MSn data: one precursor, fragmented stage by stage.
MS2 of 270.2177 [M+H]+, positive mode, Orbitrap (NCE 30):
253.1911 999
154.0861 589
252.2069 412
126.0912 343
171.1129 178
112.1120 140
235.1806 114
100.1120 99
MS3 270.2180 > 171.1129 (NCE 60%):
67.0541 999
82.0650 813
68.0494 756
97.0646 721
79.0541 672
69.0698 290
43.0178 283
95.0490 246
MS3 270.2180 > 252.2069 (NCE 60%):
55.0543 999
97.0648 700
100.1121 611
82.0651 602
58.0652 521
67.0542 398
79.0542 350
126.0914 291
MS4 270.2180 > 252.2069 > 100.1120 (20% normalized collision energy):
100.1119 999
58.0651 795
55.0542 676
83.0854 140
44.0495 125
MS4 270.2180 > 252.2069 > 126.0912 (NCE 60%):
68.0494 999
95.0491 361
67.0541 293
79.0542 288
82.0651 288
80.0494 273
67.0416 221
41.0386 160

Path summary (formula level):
C14H28N3O2+ -(C6H13N)-> C8H15N2O2+
C14H28N3O2+ -(H2O)-> C14H26N3O+ -(C8H12N2O)-> C6H14N+
C14H28N3O2+ -(H2O)-> C14H26N3O+ -(C7H14N2)-> C7H12NO+
formula: C14H27N3O2
smiles: CCC(N)(CC)CNC(=O)C12CNCC1CCOC2
